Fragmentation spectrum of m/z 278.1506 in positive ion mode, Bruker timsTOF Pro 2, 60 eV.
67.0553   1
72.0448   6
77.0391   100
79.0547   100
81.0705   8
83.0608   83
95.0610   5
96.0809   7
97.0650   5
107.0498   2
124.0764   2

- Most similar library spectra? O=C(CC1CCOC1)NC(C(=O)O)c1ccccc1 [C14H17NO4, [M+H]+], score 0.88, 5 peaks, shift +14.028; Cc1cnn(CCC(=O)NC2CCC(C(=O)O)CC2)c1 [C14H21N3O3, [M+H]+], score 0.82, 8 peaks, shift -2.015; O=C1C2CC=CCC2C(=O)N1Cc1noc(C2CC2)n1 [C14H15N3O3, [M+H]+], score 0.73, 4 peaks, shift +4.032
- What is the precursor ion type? [M+H]+
- Monoisotopic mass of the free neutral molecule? 277.1426
- Which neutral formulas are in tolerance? C14H19N3O3 (+2.5 ppm), C12H24NO4P (-3.5 ppm), C9H19F4N3O2 (+7.2 ppm); 12 CHNOPSFCl formulas within 10 ppm
- MolecularFormula: C14H19N3O3
- Which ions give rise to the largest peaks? 96.0809 C6H10N+; 83.0608 C4H7N2+; 81.0705 C6H9+; 79.0547 C6H7+; 77.0391 C6H5+
- Enter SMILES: Cc1cnn(CCC(=O)NC2CC(C(=O)O)C3CC23)c1
